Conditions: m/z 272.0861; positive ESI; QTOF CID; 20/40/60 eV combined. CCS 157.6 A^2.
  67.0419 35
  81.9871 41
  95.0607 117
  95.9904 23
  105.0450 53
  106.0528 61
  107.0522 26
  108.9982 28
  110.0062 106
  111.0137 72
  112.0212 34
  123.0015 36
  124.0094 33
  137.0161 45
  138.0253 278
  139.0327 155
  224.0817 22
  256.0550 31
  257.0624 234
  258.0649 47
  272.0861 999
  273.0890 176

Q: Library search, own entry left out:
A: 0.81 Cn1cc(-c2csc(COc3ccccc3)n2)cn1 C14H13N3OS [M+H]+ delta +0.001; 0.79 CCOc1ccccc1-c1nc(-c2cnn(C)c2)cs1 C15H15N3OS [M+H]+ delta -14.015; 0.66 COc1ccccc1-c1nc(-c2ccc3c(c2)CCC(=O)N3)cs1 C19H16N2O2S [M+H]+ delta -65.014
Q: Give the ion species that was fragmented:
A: [M+H]+
Q: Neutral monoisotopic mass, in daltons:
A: 271.0779
Q: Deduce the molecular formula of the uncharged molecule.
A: C14H13N3OS
Q: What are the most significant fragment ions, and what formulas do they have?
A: 257.0624 C13H11N3OS+, 256.0550 C13H10N3OS+
Q: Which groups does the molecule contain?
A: methoxy, benzene ring, pyrazole, thiazole
Q: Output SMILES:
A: COc1ccccc1-c1nc(-c2cnn(C)c2)cs1
